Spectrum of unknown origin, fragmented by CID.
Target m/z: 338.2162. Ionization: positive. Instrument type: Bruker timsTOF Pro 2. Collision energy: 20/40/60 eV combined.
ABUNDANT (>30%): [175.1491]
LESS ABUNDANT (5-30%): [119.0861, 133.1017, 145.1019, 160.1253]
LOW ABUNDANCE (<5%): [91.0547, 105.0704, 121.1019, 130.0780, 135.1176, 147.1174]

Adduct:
[M+H]+
Which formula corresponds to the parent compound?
C19H31NO2S
Translate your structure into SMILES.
Cc1cc(C(C)(C)C)cc(C)c1CN1CCS(=O)(=O)CCC1C
